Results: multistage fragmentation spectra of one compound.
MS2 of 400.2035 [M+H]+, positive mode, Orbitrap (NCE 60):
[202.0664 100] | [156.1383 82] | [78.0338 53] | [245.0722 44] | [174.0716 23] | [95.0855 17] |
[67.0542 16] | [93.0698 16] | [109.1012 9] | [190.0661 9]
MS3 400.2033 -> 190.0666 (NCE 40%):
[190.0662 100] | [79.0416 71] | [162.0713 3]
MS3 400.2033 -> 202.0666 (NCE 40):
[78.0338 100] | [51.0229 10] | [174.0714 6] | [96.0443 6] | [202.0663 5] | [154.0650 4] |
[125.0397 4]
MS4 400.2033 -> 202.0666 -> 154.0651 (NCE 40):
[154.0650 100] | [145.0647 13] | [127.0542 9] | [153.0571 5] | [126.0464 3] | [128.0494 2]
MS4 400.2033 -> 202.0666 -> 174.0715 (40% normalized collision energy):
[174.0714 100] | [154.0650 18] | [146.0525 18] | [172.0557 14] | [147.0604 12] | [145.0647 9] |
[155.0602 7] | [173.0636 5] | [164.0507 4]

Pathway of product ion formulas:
C22H27FN3O3+ -(C11H18N2O2)-> C11H9FNO+
C22H27FN3O3+ -(C10H18N2O2)-> C12H9FNO+ -(CHFO)-> C11H8N+
C22H27FN3O3+ -(C10H18N2O2)-> C12H9FNO+ -(CO)-> C11H9FN+
FORMULA: C22H26FN3O3
SMILES: O=C(NCc1ccc(Oc2cccnc2)c(F)c1)N1CCC(C2CCOCC2)C1
